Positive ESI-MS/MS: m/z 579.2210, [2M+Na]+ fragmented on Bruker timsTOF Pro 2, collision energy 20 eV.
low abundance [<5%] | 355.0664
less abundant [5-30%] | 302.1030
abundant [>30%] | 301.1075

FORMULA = C16H14N4O
